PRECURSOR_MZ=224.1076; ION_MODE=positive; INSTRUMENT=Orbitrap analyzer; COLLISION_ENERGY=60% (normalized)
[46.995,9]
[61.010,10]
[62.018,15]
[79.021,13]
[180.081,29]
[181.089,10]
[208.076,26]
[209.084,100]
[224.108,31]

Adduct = [M+H-H2O]+
Formula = C15H15NO2
Class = Benzoic acids and derivatives
Smiles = Cc1cccc(Nc2ccccc2C(=O)O)c1C
Name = mefenamic acid
